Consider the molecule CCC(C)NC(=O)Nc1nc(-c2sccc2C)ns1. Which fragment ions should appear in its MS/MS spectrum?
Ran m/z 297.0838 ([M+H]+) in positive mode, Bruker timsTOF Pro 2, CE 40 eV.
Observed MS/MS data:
- ABUNDANT, > 30 %: 155.9945 / 198.0164 [C7H8N3S2+]
- LESS ABUNDANT, 5–30 %: 75.0018 / 97.0111 [C5H5S+] / 112.0223 / 122.0068 / 123.0144 / 124.0223 / 128.9833 / 223.9955 [C8H6N3OS2+]
- LOW ABUNDANCE, ≤ 5 %: 114.0127 / 139.0333 / 180.9898 [C7H5N2S2+]
CCS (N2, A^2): 170.5
